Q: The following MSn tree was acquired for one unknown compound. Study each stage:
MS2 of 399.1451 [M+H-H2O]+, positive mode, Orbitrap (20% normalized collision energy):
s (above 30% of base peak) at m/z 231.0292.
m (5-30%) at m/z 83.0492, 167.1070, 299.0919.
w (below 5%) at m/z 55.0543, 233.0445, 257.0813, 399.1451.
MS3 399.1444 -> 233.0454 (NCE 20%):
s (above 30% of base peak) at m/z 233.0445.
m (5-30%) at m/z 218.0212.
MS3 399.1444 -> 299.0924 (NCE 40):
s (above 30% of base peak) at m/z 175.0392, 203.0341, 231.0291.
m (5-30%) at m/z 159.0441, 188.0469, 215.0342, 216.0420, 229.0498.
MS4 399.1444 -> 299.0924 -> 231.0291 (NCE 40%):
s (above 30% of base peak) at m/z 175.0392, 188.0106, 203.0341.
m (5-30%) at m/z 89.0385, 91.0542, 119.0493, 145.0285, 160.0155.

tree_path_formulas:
C22H23O7+ -(C10H14O2)-> C12H9O5+
C22H23O7+ -(C5H8O2)-> C17H15O5+ -(C5H8)-> C12H7O5+
Formula: C22H24O8
Class: Coumarins and derivatives / Furanocoumarins
Name: [3-Hydroxy-1-(4-methoxy-7-oxofuro[3,2-g]chromen-9-yl)oxy-3-methylbutan-2-yl] (E)-2-methylbut-2-enoate
Smiles: CC=C(C)C(=O)OC(COc1c2occc2c(OC)c2ccc(=O)oc12)C(C)(C)O
